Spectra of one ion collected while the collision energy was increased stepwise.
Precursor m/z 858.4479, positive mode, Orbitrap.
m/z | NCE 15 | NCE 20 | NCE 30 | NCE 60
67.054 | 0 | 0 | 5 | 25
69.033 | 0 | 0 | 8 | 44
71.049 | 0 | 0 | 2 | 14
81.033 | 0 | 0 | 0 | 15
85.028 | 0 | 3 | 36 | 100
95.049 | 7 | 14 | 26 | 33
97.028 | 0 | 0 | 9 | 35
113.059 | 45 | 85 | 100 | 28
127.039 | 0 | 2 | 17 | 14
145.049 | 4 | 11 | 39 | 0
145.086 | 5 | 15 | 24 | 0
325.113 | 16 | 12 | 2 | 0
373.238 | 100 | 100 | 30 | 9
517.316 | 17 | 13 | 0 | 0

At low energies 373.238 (C23H33O4+) dominates the spectrum; 85.028 (C4H5O2+) does so at high energies.
{"adduct": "[M+NH4]+", "fragments": "517.316 C30H45O7+; 373.238 C23H33O4+; 325.113 C12H21O10+; 145.086 C7H13O3+; 145.049 C6H9O4+; 127.039 C6H7O3+; 113.059 C6H9O2+; 97.028 C5H5O2+", "formula": "C42H64O17", "smiles": "COC1CC(OC2CCC3(C)C(CCC45CCC(C6=CC(=O)OC6)C(C)(CCC43)C5=O)C2)OC(C)C1OC1OC(COC2OC(CO)C(O)C(O)C2O)C(O)C(O)C1O", "main_family": "Apocynaceae"}
